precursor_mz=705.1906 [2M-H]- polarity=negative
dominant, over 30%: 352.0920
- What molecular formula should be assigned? C16H14F3N3O3
- Precursor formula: C32H27F6N6O6-
- What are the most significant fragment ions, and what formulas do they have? 352.0920 C16H13F3N3O3-
- Instrument: Bruker timsTOF Pro 2
- Collision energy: 20 eV
- CCS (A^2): 244.0
